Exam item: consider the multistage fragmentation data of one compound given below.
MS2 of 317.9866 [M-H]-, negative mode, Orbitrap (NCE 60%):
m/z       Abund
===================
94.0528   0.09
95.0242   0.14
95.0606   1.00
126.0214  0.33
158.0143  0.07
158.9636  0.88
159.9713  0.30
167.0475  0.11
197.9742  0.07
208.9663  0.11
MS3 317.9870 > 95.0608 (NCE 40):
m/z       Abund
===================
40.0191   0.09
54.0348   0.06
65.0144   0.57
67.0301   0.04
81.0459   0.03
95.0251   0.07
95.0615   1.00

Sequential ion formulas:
C11H10Cl2N3O2S- -(C6H3Cl2NO2S)-> C5H7N2-
1. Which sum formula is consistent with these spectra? C11H11Cl2N3O2S
2. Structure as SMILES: Cc1nn(C)cc1S(=O)(=O)Nc1ccc(Cl)c(Cl)c1
3. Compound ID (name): N-(3,4-dichlorophenyl)-1,3-dimethyl-1H-pyrazole-4-sulfonamide
